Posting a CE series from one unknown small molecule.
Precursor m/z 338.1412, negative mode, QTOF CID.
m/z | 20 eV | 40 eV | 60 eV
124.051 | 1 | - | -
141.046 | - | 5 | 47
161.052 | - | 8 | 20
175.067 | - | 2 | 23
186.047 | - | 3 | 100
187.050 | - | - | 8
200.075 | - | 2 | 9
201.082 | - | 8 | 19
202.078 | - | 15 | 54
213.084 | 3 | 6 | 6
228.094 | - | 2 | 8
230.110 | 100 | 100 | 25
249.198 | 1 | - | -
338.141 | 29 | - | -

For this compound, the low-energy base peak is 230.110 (C13H13FN3-) and the high-energy base peak is 186.047 (C10H5FN3-).
1. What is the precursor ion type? [M-H]-
2. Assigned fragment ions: 230.110 C13H13FN3-; 202.078 C11H9FN3-; 201.082 C12H10FN2-; 186.047 C10H5FN3-; 175.067 C10H8FN2-; 161.052 C9H6FN2-; 141.046 C9H5N2-
3. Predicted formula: C18H18FN5O
4. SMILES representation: O=C(Cc1ccn[nH]1)N1CCCC1c1nc(-c2ccccc2F)c[nH]1
